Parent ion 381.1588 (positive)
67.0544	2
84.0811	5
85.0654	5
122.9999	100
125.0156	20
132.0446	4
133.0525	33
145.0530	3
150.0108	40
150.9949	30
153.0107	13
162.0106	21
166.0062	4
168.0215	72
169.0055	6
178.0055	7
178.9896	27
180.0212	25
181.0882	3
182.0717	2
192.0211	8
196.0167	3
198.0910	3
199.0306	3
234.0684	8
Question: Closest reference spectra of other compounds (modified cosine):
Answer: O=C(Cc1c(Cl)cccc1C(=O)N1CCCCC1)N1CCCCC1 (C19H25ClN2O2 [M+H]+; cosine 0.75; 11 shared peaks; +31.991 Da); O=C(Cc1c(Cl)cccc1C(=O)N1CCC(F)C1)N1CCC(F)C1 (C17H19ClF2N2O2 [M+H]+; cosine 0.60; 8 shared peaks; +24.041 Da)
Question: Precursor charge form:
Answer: [M+H]+
Question: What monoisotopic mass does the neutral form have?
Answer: 380.1503
Question: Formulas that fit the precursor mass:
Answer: C19H25ClN2O4 (+3.3 ppm), C12H19F3N8O3 (-4.5 ppm), C15H23F3N4O2S (+5.6 ppm), C19H28Cl2F2O (+7.9 ppm), C16H25FO9 (+8.6 ppm); 103 CHNOPSFCl formulas within 10 ppm
Question: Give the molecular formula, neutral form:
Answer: C19H25ClN2O4
Question: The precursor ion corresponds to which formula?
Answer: C19H26ClN2O4+
Question: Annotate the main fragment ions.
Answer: 168.0215 C8H7ClNO+; 150.0108 C8H5ClN+; 122.9999 C7H4Cl+
Question: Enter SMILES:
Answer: c1(CC(=O)N2CCC2(C)CO)c(Cl)cccc1C(=O)N1CCC1(C)CO
Question: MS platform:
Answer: Bruker timsTOF Pro 2
Question: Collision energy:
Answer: 60 eV
Question: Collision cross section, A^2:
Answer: 188.2
